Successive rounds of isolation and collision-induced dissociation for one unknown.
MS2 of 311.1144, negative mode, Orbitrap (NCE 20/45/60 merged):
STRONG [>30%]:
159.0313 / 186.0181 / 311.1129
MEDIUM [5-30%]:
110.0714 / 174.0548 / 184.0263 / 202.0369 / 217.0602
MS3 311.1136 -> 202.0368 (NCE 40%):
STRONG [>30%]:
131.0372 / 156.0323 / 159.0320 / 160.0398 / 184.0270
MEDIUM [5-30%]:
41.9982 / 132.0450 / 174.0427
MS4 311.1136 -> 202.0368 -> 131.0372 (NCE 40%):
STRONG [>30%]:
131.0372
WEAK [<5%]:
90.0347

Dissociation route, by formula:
C16H15N4O3- -(C6H9N2)-> C10H6N2O3- -(C2HNO2)-> C8H5NO-
{"adduct": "[M-H]-", "formula": "C16H16N4O3", "smiles": "c1[nH]c2cc(OC)ccc2c(=O)c1C(=O)NCCc1cnc[nH]1"}
